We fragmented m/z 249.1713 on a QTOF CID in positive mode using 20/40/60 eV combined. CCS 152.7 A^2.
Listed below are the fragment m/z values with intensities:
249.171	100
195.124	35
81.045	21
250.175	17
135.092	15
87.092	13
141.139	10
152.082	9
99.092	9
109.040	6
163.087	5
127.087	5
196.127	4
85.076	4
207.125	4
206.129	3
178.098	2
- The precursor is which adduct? [M+H]+
- Neutral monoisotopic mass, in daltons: 248.1637
- What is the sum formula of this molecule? C13H20N4O
- Label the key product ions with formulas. 195.124 C9H15N4O+; 141.139 C8H17N2+; 135.092 C8H11N2+; 87.092 C4H11N2+; 81.045 C4H5N2+
- What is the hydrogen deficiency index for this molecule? 6
- What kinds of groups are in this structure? amide; tertiary amine; piperazine; pyrazole
- 2D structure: O=C(Cn1cccn1)N1CCN(CC2CC2)CC1
